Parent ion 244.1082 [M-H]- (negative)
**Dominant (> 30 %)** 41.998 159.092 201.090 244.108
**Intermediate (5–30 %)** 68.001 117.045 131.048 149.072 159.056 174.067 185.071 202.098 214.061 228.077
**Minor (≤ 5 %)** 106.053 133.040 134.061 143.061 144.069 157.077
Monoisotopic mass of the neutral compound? 245.1164. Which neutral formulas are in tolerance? C8H16ClN7 (-0.4 ppm), C10H19ClF3N (-1.4 ppm), C8H15F4N3O (+1.4 ppm), C13H15N3O2 (-3.9 ppm). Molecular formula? C13H15N3O2. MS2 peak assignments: 201.090 C11H11N3O-; 159.092 C10H11N2-; 41.998 CNO-. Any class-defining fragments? 41.998 = cyanate. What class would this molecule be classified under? Anilides. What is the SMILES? CC(=O)Nc1ccc(C2=NNC(=O)CC2C)cc1. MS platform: Orbitrap ID-X. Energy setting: NCE 45%.
